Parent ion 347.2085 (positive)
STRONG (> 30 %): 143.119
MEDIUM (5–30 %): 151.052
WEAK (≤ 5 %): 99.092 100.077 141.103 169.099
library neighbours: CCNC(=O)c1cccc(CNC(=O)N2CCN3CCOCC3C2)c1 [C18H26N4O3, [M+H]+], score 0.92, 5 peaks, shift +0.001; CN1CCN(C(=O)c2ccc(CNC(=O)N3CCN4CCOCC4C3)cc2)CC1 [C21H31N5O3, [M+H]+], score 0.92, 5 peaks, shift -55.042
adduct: [M+H]+
formula: C18H26N4O3
diagnostic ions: 100.077 = methylene-morpholinium
name: N-{[2-(cyclopropylmethoxy)pyridin-4-yl]methyl}-octahydropyrazino[2,1-c][1,4]oxazine-8-carboxamide
smiles: O=C(NCc1ccnc(OCC2CC2)c1)N1CCN2CCOCC2C1
instrument: Bruker timsTOF Pro 2
collision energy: 40 eV
ccs: 189.3
